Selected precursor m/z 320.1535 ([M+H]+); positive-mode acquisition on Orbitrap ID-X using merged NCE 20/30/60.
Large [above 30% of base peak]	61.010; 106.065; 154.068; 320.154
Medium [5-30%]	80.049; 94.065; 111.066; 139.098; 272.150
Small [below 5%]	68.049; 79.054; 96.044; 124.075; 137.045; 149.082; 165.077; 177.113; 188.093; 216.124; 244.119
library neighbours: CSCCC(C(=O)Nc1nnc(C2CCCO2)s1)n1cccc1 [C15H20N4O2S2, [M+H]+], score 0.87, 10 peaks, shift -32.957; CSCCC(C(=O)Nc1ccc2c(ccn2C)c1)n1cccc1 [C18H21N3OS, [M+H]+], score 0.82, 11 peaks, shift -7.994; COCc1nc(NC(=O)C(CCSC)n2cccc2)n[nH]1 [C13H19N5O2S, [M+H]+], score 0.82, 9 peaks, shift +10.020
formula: C15H21N5OS
rdbe: 8
smiles: CSCCC(C(=O)Nc1n[nH]c(C2CCC2)n1)n1cccc1
